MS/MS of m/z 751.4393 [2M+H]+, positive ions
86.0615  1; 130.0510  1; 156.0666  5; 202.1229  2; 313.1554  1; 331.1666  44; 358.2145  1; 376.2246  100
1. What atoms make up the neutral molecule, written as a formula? C20H29N3O4
2. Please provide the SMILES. Cc1cc(C)c(N2CC(C(=O)N(CCN(C)C)CC(=O)O)CC2=O)c(C)c1
3. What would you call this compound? 2-{N-[2-(dimethylamino)ethyl]-1-[5-oxo-1-(2,4,6-trimethylphenyl)pyrrolidin-3-yl]formamido}acetic acid
4. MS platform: Bruker timsTOF Pro 2
5. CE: 20/40/60 eV combined
6. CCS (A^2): 268.4
